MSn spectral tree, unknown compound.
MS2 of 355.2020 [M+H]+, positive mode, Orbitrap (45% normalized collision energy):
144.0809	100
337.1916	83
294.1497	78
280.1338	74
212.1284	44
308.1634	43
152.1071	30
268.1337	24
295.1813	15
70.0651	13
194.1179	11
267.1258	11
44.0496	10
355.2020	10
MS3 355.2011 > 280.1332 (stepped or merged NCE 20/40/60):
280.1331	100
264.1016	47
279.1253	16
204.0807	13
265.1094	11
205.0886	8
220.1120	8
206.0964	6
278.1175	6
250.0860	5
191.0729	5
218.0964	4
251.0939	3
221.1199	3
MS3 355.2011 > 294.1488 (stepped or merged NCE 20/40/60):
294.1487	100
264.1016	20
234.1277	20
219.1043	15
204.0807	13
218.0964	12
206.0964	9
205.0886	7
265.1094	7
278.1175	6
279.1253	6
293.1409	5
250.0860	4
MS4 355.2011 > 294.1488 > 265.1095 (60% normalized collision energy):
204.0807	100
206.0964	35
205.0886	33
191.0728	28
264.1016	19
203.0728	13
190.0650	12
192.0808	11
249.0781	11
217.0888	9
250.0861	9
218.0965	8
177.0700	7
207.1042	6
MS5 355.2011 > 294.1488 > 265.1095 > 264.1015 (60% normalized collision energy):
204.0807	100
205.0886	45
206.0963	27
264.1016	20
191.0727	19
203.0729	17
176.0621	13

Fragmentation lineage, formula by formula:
C21H27N2O3+ -(C3H9NO)-> C18H18NO2+
C21H27N2O3+ -(C2H7NO)-> C19H20NO2+ -(C2H5)-> C17H15NO2+ -(H)-> C17H14NO2+
Neutral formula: C21H26N2O3
Chemical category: Eburnan-type alkaloids
Natural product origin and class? Alkaloids; Tryptophan alkaloids; Aspidosperma-Iboga hybrid type (Vinca alkaloids)
Q: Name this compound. vincamine
Translate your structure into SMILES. CCC12CCCN3CCc4c(n(c5ccccc45)C(O)(C(=O)OC)C1)C32
Genus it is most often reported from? Vinca
